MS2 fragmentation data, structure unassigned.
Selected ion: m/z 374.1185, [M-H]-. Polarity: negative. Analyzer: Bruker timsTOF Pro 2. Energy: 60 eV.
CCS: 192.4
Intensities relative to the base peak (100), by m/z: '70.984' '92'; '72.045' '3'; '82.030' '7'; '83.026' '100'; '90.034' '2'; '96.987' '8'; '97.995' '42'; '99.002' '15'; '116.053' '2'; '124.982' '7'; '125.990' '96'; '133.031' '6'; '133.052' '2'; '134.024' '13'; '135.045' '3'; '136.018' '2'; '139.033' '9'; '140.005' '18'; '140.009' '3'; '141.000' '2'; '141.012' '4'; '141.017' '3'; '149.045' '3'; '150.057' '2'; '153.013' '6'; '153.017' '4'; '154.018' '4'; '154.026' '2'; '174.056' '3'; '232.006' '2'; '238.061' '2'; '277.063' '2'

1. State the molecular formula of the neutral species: C18H21N3O4S
2. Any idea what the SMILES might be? CC(=O)Nc1nc(C(=O)N(Cc2ccc(OC)cc2OC)C2CC2)cs1
